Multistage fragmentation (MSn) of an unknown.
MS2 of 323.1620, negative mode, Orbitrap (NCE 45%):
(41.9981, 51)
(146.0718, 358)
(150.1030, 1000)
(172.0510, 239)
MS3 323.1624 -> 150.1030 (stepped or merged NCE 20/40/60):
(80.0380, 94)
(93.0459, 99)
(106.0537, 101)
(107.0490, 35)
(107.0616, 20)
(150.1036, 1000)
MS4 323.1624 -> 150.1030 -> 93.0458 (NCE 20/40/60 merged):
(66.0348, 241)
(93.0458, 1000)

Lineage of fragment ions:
C17H19N6O- -(C9H7N3O)-> C8H12N3- -(C3H7N)-> C5H5N2-
adduct: [M-H]-
formula: C17H20N6O
smiles: Cc1cc(NC(=O)N2CCCC(c3cn[nH]c3)C2)cn2ccnc12
